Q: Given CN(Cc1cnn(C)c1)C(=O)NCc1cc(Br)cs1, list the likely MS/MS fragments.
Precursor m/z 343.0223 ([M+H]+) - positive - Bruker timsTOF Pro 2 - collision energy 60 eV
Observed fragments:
66.035;4 <C4H4N+>,68.050;6,83.061;25 <C4H7N2+>,84.003;4 <C4H4S+>,95.061;100 <C5H7N2+>,96.002;4 <C5H4S+>,97.040;2 <C4H5N2O+>,99.056;3 <C4H7N2O+>,124.087;3 <C6H10N3+>,124.089;3,174.922;17 <C5H4BrS+>
CCS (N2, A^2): 163.6
